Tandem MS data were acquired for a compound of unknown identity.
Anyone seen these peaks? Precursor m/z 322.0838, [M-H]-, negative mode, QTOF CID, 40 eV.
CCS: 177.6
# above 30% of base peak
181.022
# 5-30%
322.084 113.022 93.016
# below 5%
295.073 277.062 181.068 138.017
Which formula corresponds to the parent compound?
C15H15F2N3OS
Which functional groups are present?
amide, secondary amine, benzene ring, piperidine, thiazole, aryl fluoride
Structure, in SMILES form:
c1nc(NC(=O)c2cc(F)cc(F)c2)sc1C1CCNCC1
